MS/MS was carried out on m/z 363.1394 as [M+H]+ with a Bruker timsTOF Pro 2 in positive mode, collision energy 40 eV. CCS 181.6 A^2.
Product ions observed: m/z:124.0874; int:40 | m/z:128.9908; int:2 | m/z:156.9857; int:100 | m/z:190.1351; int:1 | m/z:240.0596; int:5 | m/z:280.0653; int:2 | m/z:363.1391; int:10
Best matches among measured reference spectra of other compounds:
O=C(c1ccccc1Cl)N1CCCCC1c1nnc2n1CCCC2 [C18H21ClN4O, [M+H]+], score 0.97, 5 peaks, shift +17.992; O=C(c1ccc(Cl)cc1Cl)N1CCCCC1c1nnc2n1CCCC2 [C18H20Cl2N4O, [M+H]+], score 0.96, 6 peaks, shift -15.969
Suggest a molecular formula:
C18H20ClFN4O
Predicted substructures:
amide, benzene ring, piperidine, aryl fluoride, aryl chloride
Translate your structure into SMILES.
O=C(c1ccc(F)cc1Cl)N1CCCCC1c1nnc2n1CCCC2
